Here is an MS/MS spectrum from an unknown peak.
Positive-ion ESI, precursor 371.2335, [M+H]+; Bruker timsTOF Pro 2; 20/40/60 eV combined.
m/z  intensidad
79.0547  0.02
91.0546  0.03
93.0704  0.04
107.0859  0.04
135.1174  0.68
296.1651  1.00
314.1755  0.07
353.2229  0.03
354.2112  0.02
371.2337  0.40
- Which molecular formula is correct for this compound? C22H30N2O3
- Report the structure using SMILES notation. CC(O)CNC(=O)c1ccc(CNC(=O)C23CC4CC(CC(C4)C2)C3)cc1
